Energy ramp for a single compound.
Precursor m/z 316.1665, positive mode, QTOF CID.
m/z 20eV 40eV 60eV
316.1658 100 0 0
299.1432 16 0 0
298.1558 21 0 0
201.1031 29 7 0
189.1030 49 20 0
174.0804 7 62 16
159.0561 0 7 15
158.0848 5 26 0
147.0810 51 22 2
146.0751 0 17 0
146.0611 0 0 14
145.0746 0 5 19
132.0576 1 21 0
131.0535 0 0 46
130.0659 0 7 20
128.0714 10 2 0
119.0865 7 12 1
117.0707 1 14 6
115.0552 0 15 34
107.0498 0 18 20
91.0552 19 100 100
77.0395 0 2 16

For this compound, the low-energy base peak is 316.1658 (C17H22N3O3+) and the high-energy base peak is 91.0552 (C7H7+).
Adduct: [M+H]+
Fragments: 299.1432 C17H19N2O3+; 298.1558 C17H20N3O2+; 201.1031 C12H13N2O+; 189.1030 C11H13N2O+; 174.0804 C10H10N2O+; 159.0561 C9H7N2O+; 158.0848 C10H10N2+; 147.0810 C10H11O+
Formula: C17H21N3O3
Smiles: n1oc(C2OCCC2CN)nc1C1(c2ccccc2OC)CC1
